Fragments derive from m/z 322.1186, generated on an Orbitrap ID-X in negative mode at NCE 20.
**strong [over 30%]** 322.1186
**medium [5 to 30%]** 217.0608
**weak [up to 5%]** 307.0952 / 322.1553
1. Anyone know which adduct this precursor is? [M-H]-
2. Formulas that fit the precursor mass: C10H21N5O5S (-1.4 ppm), C11H22FN5OS2 (+2.8 ppm), C18H17N3O3 (-3.5 ppm), C10H19ClFN7O2 (-4.3 ppm); 21 CHNOPSFCl formulas within 5 ppm
3. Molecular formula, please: C18H17N3O3
4. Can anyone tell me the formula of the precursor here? C18H16N3O3-
5. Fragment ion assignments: 217.0608 C11H9N2O3-
6. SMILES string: COc1ccc2c(=O)c(C(=O)NCCc3ccccn3)c[nH]c2c1
